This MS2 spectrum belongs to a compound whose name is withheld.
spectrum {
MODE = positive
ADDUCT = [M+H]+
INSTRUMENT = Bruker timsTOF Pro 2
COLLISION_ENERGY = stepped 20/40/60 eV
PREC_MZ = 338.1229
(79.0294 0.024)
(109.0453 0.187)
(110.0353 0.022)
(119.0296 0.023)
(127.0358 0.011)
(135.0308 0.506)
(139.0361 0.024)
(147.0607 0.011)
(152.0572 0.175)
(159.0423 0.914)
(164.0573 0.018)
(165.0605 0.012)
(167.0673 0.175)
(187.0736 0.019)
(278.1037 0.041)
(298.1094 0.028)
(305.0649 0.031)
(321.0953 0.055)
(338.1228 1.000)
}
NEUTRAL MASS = 337.1150
PRECURSOR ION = C15H15F3N5O+
FORMULA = C15H14F3N5O
RDBE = 10
GROUPS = benzene ring; pyrazole; pyrimidine; trifluoromethyl
SMILES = c12[nH]ncc1c(=O)nc(NCC(C)c1ccc(C(F)(F)F)cc1)[nH]2
